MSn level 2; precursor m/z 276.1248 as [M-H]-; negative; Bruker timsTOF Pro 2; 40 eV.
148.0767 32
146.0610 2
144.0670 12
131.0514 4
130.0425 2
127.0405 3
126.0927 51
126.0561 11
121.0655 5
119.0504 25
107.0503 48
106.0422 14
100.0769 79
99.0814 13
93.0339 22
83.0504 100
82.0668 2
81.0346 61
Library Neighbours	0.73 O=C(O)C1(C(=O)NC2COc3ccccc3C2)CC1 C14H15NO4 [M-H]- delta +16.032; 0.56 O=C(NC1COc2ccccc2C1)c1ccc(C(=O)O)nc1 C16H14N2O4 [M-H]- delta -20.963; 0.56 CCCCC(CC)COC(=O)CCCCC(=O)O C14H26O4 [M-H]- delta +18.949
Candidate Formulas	C15H19NO4 (+2.4 ppm), C9H20N5O3P (+6.1 ppm), C13H16FN5O (-6.5 ppm), C8H16FN7O3 (+8.0 ppm), C15H20ClN3 (-9.0 ppm); 16 CHNOPSFCl formulas within 10 ppm
Formula	C15H19NO4
Rdbe	7
Smiles	O=C(O)CCCCC(=O)NC1COc2ccccc2C1
